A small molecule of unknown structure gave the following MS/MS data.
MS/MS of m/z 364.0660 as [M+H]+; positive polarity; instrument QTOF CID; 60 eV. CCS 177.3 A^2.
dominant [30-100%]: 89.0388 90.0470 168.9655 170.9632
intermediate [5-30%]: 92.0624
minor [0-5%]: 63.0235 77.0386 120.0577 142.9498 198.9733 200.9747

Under [M+H]+, neutral M equals 364.0660 - 1.0073 = 363.0587 Da.
Allowing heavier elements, C16H18BrN3O2 fits at +1.3 ppm (RDBE 9).
Which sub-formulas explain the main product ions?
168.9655 C7H6Br+, loss of C9H13N3O2
92.0624 C7H8+, loss of C9H11BrN3O2
90.0470 C7H6+, loss of C9H13BrN3O2
89.0388 C7H5+, loss of C9H14BrN3O2
Conclusion: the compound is COc1ccc(Br)cc1CN(C)C(=O)c1cc(C2CC2)[nH]n1, formula C16H18BrN3O2.
